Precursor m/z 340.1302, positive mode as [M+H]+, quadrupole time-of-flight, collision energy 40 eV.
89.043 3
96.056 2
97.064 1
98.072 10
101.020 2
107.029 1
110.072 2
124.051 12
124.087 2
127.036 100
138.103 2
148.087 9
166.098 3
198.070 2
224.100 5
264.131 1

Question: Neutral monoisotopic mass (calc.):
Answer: 339.1217
Question: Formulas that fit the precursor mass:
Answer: C11H22F4NO4P (+2.0 ppm), C16H19F2N3OS (+3.6 ppm), C14H19FN5O2P (-9.2 ppm); 61 CHNOPSFCl formulas within 10 ppm
Question: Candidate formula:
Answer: C16H19F2N3OS
Question: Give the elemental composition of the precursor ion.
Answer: C16H20F2N3OS+
Question: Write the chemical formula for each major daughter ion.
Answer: 224.100 C11H12F2N3+; 148.087 C8H10N3+; 127.036 C7H5F2+; 124.051 C5H6N3O+; 98.072 C4H8N3+
Question: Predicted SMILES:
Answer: CCC(SC)C(=O)Nc1c(C)cnn1Cc1cc(F)ccc1F
